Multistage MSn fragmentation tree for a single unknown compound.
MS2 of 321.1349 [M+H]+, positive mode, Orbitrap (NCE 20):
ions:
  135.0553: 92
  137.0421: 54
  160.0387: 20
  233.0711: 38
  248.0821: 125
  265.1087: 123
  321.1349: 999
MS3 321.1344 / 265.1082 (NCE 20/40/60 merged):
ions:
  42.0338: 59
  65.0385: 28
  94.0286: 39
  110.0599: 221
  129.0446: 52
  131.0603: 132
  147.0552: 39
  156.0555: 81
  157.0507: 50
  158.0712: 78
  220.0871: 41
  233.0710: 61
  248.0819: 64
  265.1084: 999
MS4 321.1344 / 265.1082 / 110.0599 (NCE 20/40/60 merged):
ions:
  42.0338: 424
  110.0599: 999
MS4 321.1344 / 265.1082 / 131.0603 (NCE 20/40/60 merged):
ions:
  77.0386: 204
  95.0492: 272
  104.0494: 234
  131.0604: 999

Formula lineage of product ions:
C18H17N4O2+, minus C3H4O gives C15H13N4O+, minus C9H5N3 gives C6H8NO+
C18H17N4O2+, minus C3H4O gives C15H13N4O+, minus C7H6N2O gives C8H7N2+
Formula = C18H16N4O2
Smiles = CCC(=O)N1N=C(c2ccco2)CC1c1ccc2nccnc2c1
